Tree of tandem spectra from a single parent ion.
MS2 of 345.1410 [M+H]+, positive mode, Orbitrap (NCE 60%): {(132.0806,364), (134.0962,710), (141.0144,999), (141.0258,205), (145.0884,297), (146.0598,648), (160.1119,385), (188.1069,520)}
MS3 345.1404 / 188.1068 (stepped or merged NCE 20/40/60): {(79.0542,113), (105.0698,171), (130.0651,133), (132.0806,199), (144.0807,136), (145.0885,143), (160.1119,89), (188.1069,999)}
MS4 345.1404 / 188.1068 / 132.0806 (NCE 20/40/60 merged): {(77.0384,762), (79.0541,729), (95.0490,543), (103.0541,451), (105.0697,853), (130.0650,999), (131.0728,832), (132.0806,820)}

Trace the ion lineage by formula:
C19H19F2N2O2+, minus C7H5F2NO gives C12H14NO+, minus C3H4O gives C9H10N+
Question: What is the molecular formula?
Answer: C19H18F2N2O2
Question: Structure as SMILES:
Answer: Fc1cc(F)cc(C(=O)NC2CCN(c3ccc(C)c(C)c3)C2=O)c1
